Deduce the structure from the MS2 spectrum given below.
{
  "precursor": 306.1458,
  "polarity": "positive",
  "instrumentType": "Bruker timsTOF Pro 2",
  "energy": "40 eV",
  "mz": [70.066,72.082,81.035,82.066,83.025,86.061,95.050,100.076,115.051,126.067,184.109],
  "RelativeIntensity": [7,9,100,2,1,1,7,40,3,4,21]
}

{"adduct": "[M+H]+", "formula": "C15H19N3O4", "smiles": "c1(CCC(=O)N2CC(C)OC(c3nc(C)no3)C2)ccco1"}
